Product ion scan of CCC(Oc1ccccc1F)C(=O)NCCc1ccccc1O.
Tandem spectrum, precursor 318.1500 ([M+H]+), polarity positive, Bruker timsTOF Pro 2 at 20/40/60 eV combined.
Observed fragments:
w, up to 5%: 100.0762 [C5H10NO+] 111.0247 [C6H4FO+] 178.1232. m, 5 to 30%: 77.0395 88.0764 [C4H10NO+] 91.0548 93.0703 [C7H9+] 103.0548 [C8H7+] 120.0575 [C8H8O+] 125.0402 [C7H6FO+] 138.0919 [C8H12NO+] 153.0715 [C9H10FO+] 164.0712 [C9H10NO2+] 206.1180 [C12H16NO2+]. s, over 30%: 121.0652 [C8H9O+] 318.1504 [C18H21FNO3+].
Ion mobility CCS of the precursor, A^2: 172.1
